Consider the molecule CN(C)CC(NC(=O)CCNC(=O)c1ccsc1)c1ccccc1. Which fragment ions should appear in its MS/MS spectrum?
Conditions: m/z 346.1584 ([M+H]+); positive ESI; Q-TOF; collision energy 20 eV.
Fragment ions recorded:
120.081 31 C8H10N+
148.112 198 C10H14N+
174.092 616 C11H12NO+
181.044 36 C8H9N2OS+
219.149 58 C13H19N2O+
301.101 424 C16H17N2O2S+
303.100 29
346.159 999 C18H24N3O2S+
